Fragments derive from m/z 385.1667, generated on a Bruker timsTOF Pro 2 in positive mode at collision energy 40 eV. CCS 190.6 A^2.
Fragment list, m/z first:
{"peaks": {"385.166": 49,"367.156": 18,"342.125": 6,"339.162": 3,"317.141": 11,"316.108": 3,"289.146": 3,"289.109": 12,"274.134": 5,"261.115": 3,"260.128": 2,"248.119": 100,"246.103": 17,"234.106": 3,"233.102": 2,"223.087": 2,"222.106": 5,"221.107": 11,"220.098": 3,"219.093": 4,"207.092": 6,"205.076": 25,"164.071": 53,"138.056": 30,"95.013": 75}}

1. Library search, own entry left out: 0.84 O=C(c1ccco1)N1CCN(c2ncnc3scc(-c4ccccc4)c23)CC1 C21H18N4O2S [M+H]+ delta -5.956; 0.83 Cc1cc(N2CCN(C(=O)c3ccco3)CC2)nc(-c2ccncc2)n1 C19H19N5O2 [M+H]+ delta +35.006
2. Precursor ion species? [M+H]+
3. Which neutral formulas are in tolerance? C23H20N4O2 (+2.1 ppm), C14H25F5O6 (+6.0 ppm), C12H25F5N4O2S (-6.3 ppm), C12H26ClFN8OS (-7.4 ppm), C28H20N2 (-8.4 ppm); 100 CHNOPSFCl formulas within 10 ppm
4. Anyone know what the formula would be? C23H20N4O2
5. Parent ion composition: C23H21N4O2+
6. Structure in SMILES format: N1(C(=O)c2ccco2)CCN(c2nnc(-c3ccccc3)c3ccccc23)CC1
7. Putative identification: 1-[4-(furan-2-carbonyl)piperazin-1-yl]-4-phenylphthalazine
